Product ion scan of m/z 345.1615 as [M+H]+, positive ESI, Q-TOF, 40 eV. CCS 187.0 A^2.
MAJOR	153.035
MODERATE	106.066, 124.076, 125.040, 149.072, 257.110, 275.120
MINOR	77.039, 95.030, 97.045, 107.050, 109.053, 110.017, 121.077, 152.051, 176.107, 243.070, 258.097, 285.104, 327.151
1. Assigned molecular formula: C19H21FN2O3
2. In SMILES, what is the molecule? COc1cc(C(=O)Nc2cc(NC(=O)C(C)C)ccc2C)ccc1F
